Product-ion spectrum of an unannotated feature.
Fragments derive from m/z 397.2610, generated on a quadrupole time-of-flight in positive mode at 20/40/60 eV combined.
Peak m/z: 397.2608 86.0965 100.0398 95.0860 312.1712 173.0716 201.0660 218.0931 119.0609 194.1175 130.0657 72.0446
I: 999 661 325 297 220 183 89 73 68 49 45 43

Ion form [M+H]+; neutral M computed as 397.2610 - 1.0073 = 396.2537.
Within 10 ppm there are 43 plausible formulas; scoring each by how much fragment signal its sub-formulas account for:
C20H33FN4O3 +0.1 ppm, 72%
C23H32N4O2 +3.0 ppm, 96%
C13H30F2N10O2 +4.0 ppm, 83%
C15H36N6O4S +4.7 ppm, 80%
Most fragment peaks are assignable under C23H32N4O2, so it is kept (+3.0 ppm, RDBE 10).
Interpretation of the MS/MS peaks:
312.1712 C18H22N3O2+, loss of piperidine (C5H11N)
218.0931 C11H12N3O2+, loss of C12H21N
201.0660 C11H9N2O2+, loss of C12H24N2
173.0716 C10H9N2O+, loss of C13H24N2O
119.0609 C7H7N2+, loss of C16H26N2O2
95.0860 C7H11+, loss of C16H22N4O2
86.0965 C5H12N+, loss of C18H21N3O2
Which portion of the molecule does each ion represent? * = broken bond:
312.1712 *C1(CNC(=O)CCc2nc(-c3ccccc3)no2)CCCCC1
218.0931 *NC(=O)CCc1nc(-c2ccccc2)no1
201.0660 *C(=O)CCc1nc(-c2ccccc2)no1
173.0716 *CCc1nc(-c2ccccc2)no1
Top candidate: 3-(3-phenyl-1,2,4-oxadiazol-5-yl)-N-{[1-(piperidin-1-yl)cyclohexyl]methyl}propanamide, C23H32N4O2, SMILES O=C(CCc1nc(-c2ccccc2)no1)NCC1(N2CCCCC2)CCCCC1
Heads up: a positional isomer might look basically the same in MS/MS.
